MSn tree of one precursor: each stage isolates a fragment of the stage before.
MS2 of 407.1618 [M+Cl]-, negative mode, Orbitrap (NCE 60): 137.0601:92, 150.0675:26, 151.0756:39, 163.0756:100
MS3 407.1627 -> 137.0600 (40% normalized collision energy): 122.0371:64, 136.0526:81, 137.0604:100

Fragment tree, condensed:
C22H28ClO5- -(C14H19ClO3)-> C8H9O2-
Formula: C22H28O5
Name: meprednisone
Smiles: CC1CC2C3CCC4=CC(=O)C=CC4(C)C3C(=O)CC2(C)C1(O)C(=O)CO
